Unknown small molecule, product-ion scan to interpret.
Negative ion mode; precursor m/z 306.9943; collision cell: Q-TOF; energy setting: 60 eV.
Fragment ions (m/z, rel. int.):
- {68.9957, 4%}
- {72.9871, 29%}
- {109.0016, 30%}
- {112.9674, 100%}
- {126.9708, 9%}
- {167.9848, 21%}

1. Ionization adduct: [M-H]-
2. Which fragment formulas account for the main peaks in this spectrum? 167.9848 C3HF3N3S-, 68.9957 CF3-
3. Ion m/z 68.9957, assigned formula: CF3-
4. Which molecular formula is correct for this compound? C9H7F3N4OS2
5. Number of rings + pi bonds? 7
6. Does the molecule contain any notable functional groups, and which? urea; thiophene; trifluoromethyl
7. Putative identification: 1-[(thiophen-2-yl)methyl]-3-[5-(trifluoromethyl)-1,3,4-thiadiazol-2-yl]urea
8. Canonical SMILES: O=C(NCc1cccs1)Nc1nnc(C(F)(F)F)s1
